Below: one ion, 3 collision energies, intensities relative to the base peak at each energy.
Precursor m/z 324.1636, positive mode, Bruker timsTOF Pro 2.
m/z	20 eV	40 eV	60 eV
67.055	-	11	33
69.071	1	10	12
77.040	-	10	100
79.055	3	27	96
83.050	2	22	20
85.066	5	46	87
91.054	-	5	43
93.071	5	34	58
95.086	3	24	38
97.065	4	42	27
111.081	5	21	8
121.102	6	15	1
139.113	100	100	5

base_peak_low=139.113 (C9H15O+); base_peak_high=77.040 (C6H5+)
1. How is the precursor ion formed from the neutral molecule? [M+H]+
2. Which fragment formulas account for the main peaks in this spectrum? 139.113 C9H15O+; 121.102 C9H13+; 111.081 C7H11O+; 97.065 C6H9O+; 95.086 C7H11+; 93.071 C7H9+; 91.054 C7H7+; 85.066 C5H9O+
3. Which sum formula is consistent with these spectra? C17H25NO3S
4. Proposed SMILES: CCS(=O)(=O)c1ccccc1NC(C1CC1)C1CCCCO1
